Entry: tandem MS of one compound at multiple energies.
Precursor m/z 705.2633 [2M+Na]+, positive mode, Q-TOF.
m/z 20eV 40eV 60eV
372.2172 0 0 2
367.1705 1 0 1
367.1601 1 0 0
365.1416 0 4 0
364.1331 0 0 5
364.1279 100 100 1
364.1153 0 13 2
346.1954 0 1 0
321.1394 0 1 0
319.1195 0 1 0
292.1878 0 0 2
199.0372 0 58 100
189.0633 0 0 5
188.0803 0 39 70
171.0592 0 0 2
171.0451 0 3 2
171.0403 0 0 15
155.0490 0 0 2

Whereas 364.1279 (C18H19N3NaO4+) is the most intense fragment under gentle conditions, 199.0372 (C10H8NaO3+) prevails under harsh ones.
1. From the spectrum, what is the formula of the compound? C18H19N3O4
2. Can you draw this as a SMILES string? O=C(NC(C(=O)O)c1ccc2c(c1)CCO2)c1n[nH]c2c1CCCC2
3. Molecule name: 2-(2,3-dihydro-1-benzofuran-5-yl)-2-[(4,5,6,7-tetrahydro-1H-indazol-3-yl)formamido]acetic acid
